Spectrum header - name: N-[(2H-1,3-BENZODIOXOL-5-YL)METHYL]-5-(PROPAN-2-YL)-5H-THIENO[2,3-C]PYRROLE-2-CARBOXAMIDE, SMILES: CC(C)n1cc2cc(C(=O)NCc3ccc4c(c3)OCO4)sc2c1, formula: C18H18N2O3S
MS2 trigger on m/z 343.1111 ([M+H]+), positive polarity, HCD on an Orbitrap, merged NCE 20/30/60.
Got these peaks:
30-100%: 135.044 [C8H7O2+],192.048 [C10H10NOS+] | 5-30%: 79.054 [C6H7+],343.111 [C18H19N2O3S+] | 0-5%: 95.049 [C6H7O+],105.033 [C7H5O+],148.112,150.001 [C7H4NOS+]
